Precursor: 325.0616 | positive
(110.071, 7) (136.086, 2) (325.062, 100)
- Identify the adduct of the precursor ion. [M+H]+
- MolecularFormula: C14H14Cl2N4O
- Write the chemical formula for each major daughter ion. 110.071 C5H8N3+
- Which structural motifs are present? amide, benzene ring, imidazole, aryl chloride
- What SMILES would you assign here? CC(C(=O)Nc1cc(Cl)ccc1Cl)N1CCn2ccnc21
- Instrument: Orbitrap ID-X
- Collision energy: 20% (normalized)
